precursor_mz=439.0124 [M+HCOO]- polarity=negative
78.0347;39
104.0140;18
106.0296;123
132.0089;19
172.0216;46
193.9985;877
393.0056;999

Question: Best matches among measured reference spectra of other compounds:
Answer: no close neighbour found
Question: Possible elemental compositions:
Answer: C15H8ClF5N2O3 (-0.4 ppm), C15H11ClN4O5S (+0.8 ppm), C11H15ClF3N2O4PS (+2.8 ppm), C12H8F6O8 (+4.7 ppm), C17H12Cl2N2O5 (+4.7 ppm); 123 CHNOPSFCl formulas within 5 ppm
Question: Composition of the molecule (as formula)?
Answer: C15H8ClF5N2O3
Question: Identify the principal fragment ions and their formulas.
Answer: 393.0056 C15H7ClF5N2O3-; 193.9985 C7H4ClF3N-; 106.0296 C6H4NO-
Question: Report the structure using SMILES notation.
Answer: O=C(Nc1ccc2c(c1)OC(F)(F)O2)Nc1ccc(Cl)c(C(F)(F)F)c1
Question: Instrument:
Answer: Orbitrap ID-X
Question: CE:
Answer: merged NCE 15/20/60
